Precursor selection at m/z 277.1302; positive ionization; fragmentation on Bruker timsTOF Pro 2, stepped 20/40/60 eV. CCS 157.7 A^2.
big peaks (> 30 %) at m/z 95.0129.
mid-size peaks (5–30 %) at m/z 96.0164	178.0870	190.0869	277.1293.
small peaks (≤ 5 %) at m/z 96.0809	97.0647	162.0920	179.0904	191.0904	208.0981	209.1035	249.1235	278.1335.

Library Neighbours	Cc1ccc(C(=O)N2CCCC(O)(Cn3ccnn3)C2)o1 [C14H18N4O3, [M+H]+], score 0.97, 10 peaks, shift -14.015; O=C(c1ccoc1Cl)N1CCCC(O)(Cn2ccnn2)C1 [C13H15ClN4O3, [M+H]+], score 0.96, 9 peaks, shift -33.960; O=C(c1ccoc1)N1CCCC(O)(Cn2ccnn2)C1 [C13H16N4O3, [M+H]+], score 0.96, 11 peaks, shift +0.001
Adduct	[M+H]+
Formula	C13H16N4O3
Fragments	208.0981 C11H14NO3+, 190.0869 C11H12NO2+, 178.0870 C10H12NO2+, 162.0920 C10H12NO+, 96.0809 C6H10N+, 95.0129 C5H3O2+
Groups	amide; alcohol; piperidine; furan
Smiles	OC1(Cn2ccnn2)CCCN(C(=O)c2ccco2)C1
